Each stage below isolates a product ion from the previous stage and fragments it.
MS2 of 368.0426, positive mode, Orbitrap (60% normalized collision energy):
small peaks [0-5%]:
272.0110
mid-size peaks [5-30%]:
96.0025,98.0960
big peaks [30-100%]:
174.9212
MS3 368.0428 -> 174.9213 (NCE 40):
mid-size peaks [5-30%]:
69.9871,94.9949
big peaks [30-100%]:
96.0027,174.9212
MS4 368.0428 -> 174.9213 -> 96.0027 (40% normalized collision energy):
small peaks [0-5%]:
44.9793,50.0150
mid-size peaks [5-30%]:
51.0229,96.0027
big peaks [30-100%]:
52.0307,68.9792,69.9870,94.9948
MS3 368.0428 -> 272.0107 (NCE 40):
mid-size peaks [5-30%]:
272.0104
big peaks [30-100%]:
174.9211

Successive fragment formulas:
C15H19BrN3OS+ -(C10H15N3O)-> C5H4BrS+ -(Br)-> C5H4S+
C15H19BrN3OS+ -(C4H4N2O)-> C11H15BrNS+
Adduct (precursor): [M+H]+. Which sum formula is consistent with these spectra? C15H18BrN3OS. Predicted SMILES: Brc1ccc(CN2CCCC(COc3ncccn3)C2)s1.
